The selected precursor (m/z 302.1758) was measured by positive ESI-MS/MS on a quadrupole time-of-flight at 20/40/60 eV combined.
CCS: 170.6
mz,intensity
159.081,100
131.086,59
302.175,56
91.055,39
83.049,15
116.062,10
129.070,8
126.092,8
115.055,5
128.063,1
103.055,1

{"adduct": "[M+H]+", "neutral_mass": "301.1678", "precursor_ion": "C18H24NO3+", "fragments": "159.081 C11H11O+, 131.086 C10H11+, 91.055 C7H7+", "diagnostic_ions": "91.055 = benzyl/tropylium", "formula": "C18H23NO3", "rdbe": "8", "groups": "amide; benzene ring; morpholine", "smiles": "O=C(c1cccc2c1CCCC2)N1CCOC2(CCOC2)C1"}
